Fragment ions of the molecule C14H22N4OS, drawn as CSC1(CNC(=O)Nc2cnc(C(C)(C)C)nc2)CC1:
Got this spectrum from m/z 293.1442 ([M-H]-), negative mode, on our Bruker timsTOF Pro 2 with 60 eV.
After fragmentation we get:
large [>30%]: 134.073 [C7H8N3-] / 135.081 / 150.104 [C8H12N3-]
medium [5-30%]: 107.061
small [<5%]: 123.093 [C7H11N2-]
